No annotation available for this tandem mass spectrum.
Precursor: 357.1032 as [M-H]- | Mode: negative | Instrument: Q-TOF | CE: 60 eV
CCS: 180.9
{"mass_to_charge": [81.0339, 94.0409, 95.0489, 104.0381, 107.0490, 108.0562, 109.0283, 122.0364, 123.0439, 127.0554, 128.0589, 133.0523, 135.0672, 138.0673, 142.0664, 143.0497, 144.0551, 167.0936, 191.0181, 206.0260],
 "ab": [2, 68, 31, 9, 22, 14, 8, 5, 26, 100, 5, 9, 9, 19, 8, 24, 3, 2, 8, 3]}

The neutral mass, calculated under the [M-H]- assumption, is 357.1032 + 1.0073 = 358.1105 Da.
Of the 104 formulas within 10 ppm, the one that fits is C17H18N4O3S (+1.4 ppm, RDBE 11).
Top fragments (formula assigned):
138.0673 C6H8N3O-, loss of C11H9NO2S
135.0672 C6H7N4-, loss of C11H10O3S
133.0523 C6H5N4-, loss of C11H12O3S
127.0554 C10H7-, loss of C7H10N4O3S
108.0562 C5H6N3-, loss of C12H11NO3S
104.0381 C6H4N2-, loss of C11H13N2O3S
94.0409 C4H4N3-, loss of C13H13NO3S
Assign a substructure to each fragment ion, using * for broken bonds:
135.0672 *C1CN(*)CC1c1c[nH]nn1
133.0523 *C1CN(*)CC1c1c[nH]nn1
127.0554 *c1ccc2ccccc2c1
94.0409 *CC(*)c1c[nH]nn1
In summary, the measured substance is COC1CN(S(=O)(=O)c2ccc3ccccc3c2)CC1c1c[nH]nn1, of composition C17H18N4O3S.
Spatial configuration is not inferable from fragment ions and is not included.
